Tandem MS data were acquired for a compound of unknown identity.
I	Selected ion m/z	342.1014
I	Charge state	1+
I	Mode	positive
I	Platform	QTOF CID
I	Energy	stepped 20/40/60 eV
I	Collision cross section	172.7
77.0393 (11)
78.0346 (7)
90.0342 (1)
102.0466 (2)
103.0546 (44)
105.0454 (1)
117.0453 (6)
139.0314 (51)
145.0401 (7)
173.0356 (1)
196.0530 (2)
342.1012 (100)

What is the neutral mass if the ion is [M+H]+? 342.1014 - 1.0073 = 341.0941 Da.
Against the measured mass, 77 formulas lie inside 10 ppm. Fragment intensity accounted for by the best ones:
C11H16ClN9S +1.0 ppm, 100%
C16H15N5O2S -1.5 ppm, 100%
C13H13F2N5O4 +1.7 ppm, 100%
C18H16ClN3O2 +3.0 ppm, 100%
Explained-intensity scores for C18H16ClN3O2 and C11H16ClN9S are indistinguishable; the molecular formula is C18H16ClN3O2 (+3.0 ppm, RDBE 12).
My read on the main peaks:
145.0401 C8H5N2O+, loss of C10H12ClNO
139.0314 C8H8Cl+, loss of C10H9N3O2
103.0546 C8H7+, loss of C10H10ClN3O2
78.0346 C5H4N+, loss of C13H13ClN2O2
77.0393 C6H5+, loss of C12H12ClN3O2; phenyl
Which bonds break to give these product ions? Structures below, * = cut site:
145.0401 *c1cc(-c2ccccn2)no1
139.0314 *CCc1ccc(Cl)cc1
103.0546 *CCc1ccc(*)cc1
78.0346 *c1ccccn1
Taken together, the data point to CN(CCc1ccc(Cl)cc1)C(=O)c1cc(-c2ccccn2)no1 (C18H16ClN3O2).
